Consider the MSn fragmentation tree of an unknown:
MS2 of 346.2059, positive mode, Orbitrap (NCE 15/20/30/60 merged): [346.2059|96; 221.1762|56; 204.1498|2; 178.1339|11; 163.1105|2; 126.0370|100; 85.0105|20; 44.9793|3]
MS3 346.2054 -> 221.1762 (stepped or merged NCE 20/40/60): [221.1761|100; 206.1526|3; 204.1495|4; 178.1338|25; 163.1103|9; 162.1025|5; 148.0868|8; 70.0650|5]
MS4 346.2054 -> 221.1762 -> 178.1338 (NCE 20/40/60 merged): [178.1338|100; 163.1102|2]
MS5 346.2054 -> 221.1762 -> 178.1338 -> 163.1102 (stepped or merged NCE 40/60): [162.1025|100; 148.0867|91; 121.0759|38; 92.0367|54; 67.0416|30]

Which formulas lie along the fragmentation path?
C18H28N5S+ -(C6H7NS)-> C12H21N4+ -(C2H5N)-> C10H16N3+ -(CH3)-> C9H13N3+
ADDUCT: [M+H]+
FORMULA: C18H27N5S
SMILES: Cc1nc(C)c(CN2CCN(c3ccc(C(C)(C)C)nn3)CC2)s1
